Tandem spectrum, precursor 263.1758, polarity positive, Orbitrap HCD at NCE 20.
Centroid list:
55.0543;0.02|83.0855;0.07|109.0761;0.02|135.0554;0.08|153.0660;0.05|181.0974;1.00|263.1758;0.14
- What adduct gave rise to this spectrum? [M+H]+
- Neutral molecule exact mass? 262.1681
- What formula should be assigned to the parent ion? C15H23N2O2+
- Which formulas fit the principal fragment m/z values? 181.0974 C9H13N2O2+, 153.0660 C7H9N2O2+, 135.0554 C7H7N2O+, 83.0855 C6H11+
- Calculated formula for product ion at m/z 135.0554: C7H7N2O+
- Which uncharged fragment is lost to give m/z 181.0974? C6H10
- Molecular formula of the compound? C15H22N2O2
- What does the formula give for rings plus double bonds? 6
- Which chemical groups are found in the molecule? ester, aniline nitrogen, benzene ring
- Identity: Ferrostatin-1
- Candidate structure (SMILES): c1(NC2CCCCC2)ccc(C(=O)OCC)cc1N
